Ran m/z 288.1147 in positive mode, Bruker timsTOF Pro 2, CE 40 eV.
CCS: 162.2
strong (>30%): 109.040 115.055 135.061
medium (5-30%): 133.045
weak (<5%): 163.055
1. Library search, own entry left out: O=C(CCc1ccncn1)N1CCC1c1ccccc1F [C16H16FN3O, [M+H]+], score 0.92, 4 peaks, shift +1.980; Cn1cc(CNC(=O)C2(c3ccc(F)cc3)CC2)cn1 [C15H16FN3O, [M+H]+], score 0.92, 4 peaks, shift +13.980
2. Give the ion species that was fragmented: [M+H-NH3]+
3. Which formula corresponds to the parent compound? C15H17FN4O2
4. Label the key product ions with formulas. 135.061 C9H8F+; 133.045 C9H6F+; 115.055 C9H7+; 109.040 C5H5N2O+
5. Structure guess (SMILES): Cc1cc(C(=O)NCC(Cc2ccc(F)cc2)C(N)=O)[nH]n1
6. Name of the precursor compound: 2-[(4-fluorophenyl)methyl]-3-[(3-methyl-1H-pyrazol-5-yl)formamido]propanamide
